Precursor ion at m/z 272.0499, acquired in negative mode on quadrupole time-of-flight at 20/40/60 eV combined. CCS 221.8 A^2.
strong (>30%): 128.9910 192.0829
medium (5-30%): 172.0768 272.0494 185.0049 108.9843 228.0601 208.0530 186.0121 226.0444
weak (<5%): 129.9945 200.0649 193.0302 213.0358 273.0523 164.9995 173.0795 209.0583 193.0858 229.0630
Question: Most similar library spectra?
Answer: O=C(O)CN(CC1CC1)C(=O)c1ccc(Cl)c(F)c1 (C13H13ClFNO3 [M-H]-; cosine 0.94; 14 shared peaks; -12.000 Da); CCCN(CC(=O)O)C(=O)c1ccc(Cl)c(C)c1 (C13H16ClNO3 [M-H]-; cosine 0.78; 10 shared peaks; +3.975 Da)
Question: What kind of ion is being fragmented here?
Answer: [M-H]-
Question: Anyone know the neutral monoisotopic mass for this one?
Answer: 273.0568
Question: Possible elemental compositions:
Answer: C11H5F2N7 (-1.0 ppm), C12H13ClFNO3 (+1.4 ppm), C15H12ClNO2 (+5.6 ppm); 33 CHNOPSFCl formulas within 10 ppm
Question: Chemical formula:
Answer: C12H13ClFNO3
Question: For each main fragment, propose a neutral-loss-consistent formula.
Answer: 228.0601 C11H12ClFNO-, 226.0444 C11H10ClFNO-, 208.0530 C11H11ClNO-, 200.0649 C10H12ClFN-, 192.0829 C11H11FNO-, 172.0768 C11H10NO-, 128.9910 C6H3ClF-, 108.9843 C6H2Cl-
Question: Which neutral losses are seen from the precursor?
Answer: CO2 (carbon dioxide) to 228.0601; CH2O2 (formic acid (or H2O + CO)) to 226.0444
Question: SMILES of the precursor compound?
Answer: c1c(C(=O)N(C)C(CC)C(=O)O)ccc(Cl)c1F
Question: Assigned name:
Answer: 2-[1-(4-chloro-3-fluorophenyl)-N-methylformamido]butanoic acid
